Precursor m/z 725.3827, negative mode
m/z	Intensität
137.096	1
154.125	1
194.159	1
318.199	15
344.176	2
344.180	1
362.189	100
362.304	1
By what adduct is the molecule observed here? [2M-H]-
Calc. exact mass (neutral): 363.1958
Candidate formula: C19H26FN3O3
Fragment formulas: 362.189 C19H25FN3O3-, 318.199 C18H25FN3O-
Name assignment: 2-[1-({[1-(3-fluoropyridin-2-yl)pyrrolidin-3-yl]carbamoyl}methyl)cyclohexyl]acetic acid
Structure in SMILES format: O=C(O)CC1(CC(=O)NC2CCN(c3ncccc3F)C2)CCCCC1
MS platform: Bruker timsTOF Pro 2
CE: 20/40/60 eV combined
Collision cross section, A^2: 260.8
